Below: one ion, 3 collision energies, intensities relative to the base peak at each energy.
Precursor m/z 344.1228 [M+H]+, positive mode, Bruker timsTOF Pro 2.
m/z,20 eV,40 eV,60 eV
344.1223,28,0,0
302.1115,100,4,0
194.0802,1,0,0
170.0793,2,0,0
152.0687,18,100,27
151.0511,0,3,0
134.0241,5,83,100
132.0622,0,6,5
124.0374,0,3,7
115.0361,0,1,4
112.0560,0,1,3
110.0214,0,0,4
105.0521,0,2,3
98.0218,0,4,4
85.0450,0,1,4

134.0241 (C7H4NO2+) becomes the base peak at high energy, while 302.1115 (C13H15F3N3O2+) holds that role at low energy.
1. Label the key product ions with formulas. 302.1115 C13H15F3N3O2+, 152.0687 C6H9F3N+, 134.0241 C7H4NO2+
2. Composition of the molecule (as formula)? C15H16F3N3O3
3. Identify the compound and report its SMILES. C(C)(=O)N1CC(NC(=O)c2cc(C#N)oc2C)CCC1C(F)(F)F
